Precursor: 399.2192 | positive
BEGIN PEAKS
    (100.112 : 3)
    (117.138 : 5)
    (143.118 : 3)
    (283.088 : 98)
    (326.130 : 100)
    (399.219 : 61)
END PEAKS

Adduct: [M+H]+
What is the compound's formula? C22H27FN4O2
Index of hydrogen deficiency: 11
Moieties: amide; lactam; tertiary amine; benzene ring; aryl fluoride
In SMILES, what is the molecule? CCN(CC)CCNC(=O)c1c(C)[nH]c(C=C2C(=O)Nc3ccc(F)cc32)c1C
Putative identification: Sunitinib
Instrument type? Orbitrap ID-X
Collision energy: NCE 20
